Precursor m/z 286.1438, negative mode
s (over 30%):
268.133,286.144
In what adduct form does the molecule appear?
[M-H]-
Best-fit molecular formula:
C17H21NO3
Identify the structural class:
Benzenoids > Benzene and substituted derivatives > Phenethylamines
Tentative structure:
CC(NCCc1ccc(O)cc1)C(O)c1ccc(O)cc1
What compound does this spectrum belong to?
ritodrine
Instrument:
Orbitrap ID-X
Energy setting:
20% (normalized)
